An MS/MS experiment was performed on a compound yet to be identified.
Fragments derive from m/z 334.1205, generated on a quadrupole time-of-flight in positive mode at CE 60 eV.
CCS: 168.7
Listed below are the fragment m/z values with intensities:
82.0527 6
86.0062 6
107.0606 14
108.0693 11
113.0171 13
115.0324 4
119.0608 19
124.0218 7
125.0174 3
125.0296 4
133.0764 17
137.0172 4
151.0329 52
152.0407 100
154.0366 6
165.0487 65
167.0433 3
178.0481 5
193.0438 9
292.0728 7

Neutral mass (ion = [M+H]+): 334.1205 - 1.0073 = 333.1132 Da.
Elemental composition C14H18F3N3OS (+2.9 ppm, RDBE 6), picked from 70 formulas within 10 ppm.
Fragment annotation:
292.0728 C11H13F3N3OS+, loss of propene (C3H6)
193.0438 C9H9N2OS+, loss of C5H10F3N
178.0481 C7H7F3NO+, loss of C7H12N2S
152.0407 C7H8N2S+, loss of C7H11F3NO
151.0329 C7H7N2S+, loss of C7H12F3NO
Portions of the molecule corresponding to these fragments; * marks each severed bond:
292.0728 *N(CC(F)(F)F)C(=O)CCc1csc2nc(C)cn12
193.0438 *C(=O)CCc1csc2nc(C)cn12
152.0407 *Cc1csc2nc(C)cn12
151.0329 *Cc1csc2nc(C)cn12
These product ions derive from Cc1cn2c(CCC(=O)N(CC(F)(F)F)C(C)C)csc2n1, molecular formula C14H18F3N3OS.
